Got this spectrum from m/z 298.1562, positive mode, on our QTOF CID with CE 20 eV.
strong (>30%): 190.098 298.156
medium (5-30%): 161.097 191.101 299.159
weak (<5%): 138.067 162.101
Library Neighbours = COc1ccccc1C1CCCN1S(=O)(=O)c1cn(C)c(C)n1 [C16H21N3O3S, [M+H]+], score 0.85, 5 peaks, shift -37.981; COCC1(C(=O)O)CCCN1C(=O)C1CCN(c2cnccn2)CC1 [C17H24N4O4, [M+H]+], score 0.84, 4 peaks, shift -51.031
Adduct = [M+H]+
Neutral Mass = 297.1477
Candidate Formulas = C14H20FN3O3 (+0.2 ppm), C17H19N3O2 (+4.0 ppm), C12H19F4N3O (+8.4 ppm); 22 CHNOPSFCl formulas within 10 ppm
Formula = C17H19N3O2
Fragments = 190.098 C10H12N3O+; 161.097 C11H13O+; 138.067 C6H8N3O+
Rdbe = 10
Smiles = COc1ccc(C2CCCN2c2cc(C(N)=O)ccn2)cc1
